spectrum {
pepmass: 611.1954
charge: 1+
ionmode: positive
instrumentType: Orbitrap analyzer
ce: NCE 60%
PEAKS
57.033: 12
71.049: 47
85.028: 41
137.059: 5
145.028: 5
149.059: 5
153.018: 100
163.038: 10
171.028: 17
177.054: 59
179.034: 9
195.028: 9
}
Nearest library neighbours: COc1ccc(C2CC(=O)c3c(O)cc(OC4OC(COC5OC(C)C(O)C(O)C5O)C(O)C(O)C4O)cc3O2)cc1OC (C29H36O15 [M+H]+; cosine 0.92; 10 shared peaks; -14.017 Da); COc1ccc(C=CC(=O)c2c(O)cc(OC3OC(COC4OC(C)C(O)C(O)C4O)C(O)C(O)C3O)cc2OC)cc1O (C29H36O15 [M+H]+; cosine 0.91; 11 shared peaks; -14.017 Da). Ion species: [M+H]+. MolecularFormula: C28H34O15. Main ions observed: 177.054 C10H9O3+, 153.018 C7H5O4+, 71.049 C4H7O+. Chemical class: Flavonoid glycosides. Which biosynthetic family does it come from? Shikimates and Phenylpropanoids; Flavonoids; Flavanones. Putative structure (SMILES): COc1ccc(C2CC(=O)c3c(O)cc(OC4OC(COC5OC(C)C(O)C(O)C5O)C(O)C(O)C4O)cc3O2)cc1O. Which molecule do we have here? hesperidin. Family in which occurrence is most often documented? Rutaceae.
